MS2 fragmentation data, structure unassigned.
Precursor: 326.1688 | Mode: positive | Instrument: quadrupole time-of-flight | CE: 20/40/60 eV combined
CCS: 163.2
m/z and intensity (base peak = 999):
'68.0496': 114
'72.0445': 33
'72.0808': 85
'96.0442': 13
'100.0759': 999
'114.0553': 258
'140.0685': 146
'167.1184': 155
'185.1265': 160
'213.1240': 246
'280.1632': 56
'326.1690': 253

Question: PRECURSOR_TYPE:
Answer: [M+H]+
Question: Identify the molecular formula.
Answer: C13H22F3N3O3
Question: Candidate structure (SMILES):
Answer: CCN(CCN(C)CC(F)(F)F)C(=O)C1CCC(C(=O)O)N1
